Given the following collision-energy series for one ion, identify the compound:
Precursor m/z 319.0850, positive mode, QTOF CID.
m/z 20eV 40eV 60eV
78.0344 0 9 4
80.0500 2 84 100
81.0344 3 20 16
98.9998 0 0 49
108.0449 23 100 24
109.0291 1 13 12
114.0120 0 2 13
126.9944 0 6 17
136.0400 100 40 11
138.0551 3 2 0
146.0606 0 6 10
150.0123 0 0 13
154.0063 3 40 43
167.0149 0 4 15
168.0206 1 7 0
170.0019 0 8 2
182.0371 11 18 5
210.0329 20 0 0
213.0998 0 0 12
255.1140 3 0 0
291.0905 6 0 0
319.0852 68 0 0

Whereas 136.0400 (C7H6NO2+) is the most intense fragment under gentle conditions, 80.0500 (C5H6N+) prevails under harsh ones.
Adduct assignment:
[M+H]+
Assign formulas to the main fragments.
182.0371 C9H9ClNO+, 154.0063 C7H5ClNO+, 150.0123 C8H5ClN+, 136.0400 C7H6NO2+, 126.9944 C6H4ClO+, 114.0120 C5H5ClN+, 108.0449 C6H6NO+, 98.9998 C5H4Cl+
Chemical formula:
C16H15ClN2O3
State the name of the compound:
8-chloro-4-(4-cyclopropyl-1,3-oxazole-5-carbonyl)-2-methyl-3,4-dihydro-2H-1,4-benzoxazine
Tentative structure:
CC1CN(C(=O)c2ocnc2C2CC2)c2cccc(Cl)c2O1
